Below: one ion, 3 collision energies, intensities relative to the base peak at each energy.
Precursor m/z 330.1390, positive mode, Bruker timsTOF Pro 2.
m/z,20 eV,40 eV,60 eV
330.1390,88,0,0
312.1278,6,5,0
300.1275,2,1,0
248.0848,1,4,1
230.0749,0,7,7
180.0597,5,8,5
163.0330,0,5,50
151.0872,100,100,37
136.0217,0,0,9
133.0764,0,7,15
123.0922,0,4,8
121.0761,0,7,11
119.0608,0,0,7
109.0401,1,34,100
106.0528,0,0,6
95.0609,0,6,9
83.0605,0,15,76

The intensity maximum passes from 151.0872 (C8H11N2O+) at low energy to 109.0401 (C5H5N2O+) at high energy.
The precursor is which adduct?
[M+H]+
Suggest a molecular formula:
C16H19N5OS
Write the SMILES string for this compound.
Cc1nc(NC2CCOC2c2nccn2C)c2c(C)csc2n1
